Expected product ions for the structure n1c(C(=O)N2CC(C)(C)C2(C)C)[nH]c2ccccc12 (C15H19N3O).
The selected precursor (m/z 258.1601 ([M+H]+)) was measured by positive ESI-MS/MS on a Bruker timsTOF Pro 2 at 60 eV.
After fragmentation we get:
    m=63.0226;h=2
    m=90.0338;h=100
    m=117.0448;h=73 C7H5N2+
    m=145.0398;h=48 C8H5N2O+
CCS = 162.7
